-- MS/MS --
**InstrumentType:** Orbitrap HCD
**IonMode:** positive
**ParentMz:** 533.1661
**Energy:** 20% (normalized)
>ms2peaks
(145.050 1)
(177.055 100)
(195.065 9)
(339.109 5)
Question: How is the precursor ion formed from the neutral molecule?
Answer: [M+H-H2O]+
Question: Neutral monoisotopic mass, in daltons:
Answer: 550.1686
Question: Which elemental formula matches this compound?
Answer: C26H30O13
Question: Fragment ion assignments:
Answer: 339.109 C16H19O8+; 195.065 C10H11O4+; 177.055 C10H9O3+
Question: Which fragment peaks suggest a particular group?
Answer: 177.055 = feruloyl acylium
Question: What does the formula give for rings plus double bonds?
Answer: 12
Question: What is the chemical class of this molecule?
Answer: Phenylpropanoids and polyketides > Cinnamic acids and derivatives > Hydroxycinnamic acids and derivatives
Question: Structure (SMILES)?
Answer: C=CC1C(OC2OC(CO)C(O)C(OC(=O)C=Cc3ccc(O)c(OC)c3)C2O)OC=C2C(=O)OCCC21O
